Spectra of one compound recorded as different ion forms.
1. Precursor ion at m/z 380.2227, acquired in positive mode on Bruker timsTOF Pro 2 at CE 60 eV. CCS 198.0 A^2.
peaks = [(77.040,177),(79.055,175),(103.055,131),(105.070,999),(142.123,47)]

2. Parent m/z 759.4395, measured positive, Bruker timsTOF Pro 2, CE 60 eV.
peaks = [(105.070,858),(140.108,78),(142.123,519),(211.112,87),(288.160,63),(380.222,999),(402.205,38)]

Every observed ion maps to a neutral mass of 379.2154 from 380.2227 as [M+H]+; 379.2161 from 759.4395 as [2M+H]+.
- Predicted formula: C24H29NO3
- Assign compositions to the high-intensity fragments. from the [M+H]+ precursor, 142.123 C8H16NO+; 105.070 C8H9+; 103.055 C8H7+; 79.055 C6H7+; 77.040 C6H5+
- Best-matching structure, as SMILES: Cc1cccc(COc2cccc(CC(=O)N3CCC4(CCCOC4)C3)c2)c1
